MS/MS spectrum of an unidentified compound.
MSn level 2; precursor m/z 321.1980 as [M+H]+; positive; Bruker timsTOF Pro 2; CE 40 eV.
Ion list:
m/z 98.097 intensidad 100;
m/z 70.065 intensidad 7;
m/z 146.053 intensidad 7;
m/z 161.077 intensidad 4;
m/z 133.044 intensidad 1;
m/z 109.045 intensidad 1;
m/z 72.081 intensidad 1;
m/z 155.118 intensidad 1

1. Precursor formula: C18H26FN2O2+
2. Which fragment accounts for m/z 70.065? C4H8N+
3. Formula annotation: C18H25FN2O2
4. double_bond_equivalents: 7
5. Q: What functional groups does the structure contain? amide, tertiary amine, benzene ring, aryl fluoride
6. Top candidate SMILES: CCN(CC(=O)NCC1CCOC1c1ccc(F)cc1)C1CC1
7. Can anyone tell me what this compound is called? 2-[cyclopropyl(ethyl)amino]-N-{[(2R,3S)-2-(4-fluorophenyl)oxolan-3-yl]methyl}acetamide
